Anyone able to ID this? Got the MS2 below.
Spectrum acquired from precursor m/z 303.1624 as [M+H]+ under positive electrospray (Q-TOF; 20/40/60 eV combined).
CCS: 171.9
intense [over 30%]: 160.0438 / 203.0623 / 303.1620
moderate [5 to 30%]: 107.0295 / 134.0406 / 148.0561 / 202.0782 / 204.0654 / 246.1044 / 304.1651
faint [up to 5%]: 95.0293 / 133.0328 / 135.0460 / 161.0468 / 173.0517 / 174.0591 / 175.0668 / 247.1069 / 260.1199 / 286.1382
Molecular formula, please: C16H19FN4O
Annotated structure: Cc1cc(C(=O)N2CCNC(C)C2)nn1-c1ccc(F)cc1
